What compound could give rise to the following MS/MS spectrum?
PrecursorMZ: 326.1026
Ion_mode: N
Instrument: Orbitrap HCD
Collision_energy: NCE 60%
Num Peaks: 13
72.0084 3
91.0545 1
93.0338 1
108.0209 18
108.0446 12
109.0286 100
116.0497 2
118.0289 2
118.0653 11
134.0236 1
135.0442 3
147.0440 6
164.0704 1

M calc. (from [M-H]-): 326.1026 + 1.0073 = 327.1099 Da
26 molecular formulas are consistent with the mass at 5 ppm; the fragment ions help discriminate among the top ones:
C13H18ClN5O3 +0.2 ppm, 100%
C12H18N5O4P +0.7 ppm, 100%
C18H17NO5 -2.4 ppm, 100%
Fragment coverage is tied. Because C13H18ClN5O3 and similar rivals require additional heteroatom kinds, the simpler C18H17NO5 is chosen (-2.4 ppm; RDBE 11).
Explained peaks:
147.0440 C9H7O2-, loss of C9H9NO3
118.0653 C8H8N-, loss of C10H8O5
109.0286 C6H5O2-, loss of C12H11NO3
108.0446 C6H6NO-, loss of C12H10O4
108.0209 C6H4O2-, loss of C12H12NO3
72.0084 C2H2NO2-, loss of C16H14O3
Hence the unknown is O=C(O)C(Cc1ccccc1)NC(=O)C1COc2ccccc2O1, corresponding to C18H17NO5.
